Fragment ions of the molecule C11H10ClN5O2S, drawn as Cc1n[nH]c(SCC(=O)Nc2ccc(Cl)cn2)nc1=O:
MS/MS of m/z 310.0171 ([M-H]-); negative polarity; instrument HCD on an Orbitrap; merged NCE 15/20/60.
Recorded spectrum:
41.998	82	CNO-
57.975	53	CNS-
72.975	59	C2HOS-
97.970	169
127.006	102	C5H4ClN2-
140.976	36
142.007	43	C4H4N3OS-
152.001	67
182.003	999	C6H4N3O2S-
236.034	173
310.016	132	C11H9ClN5O2S-
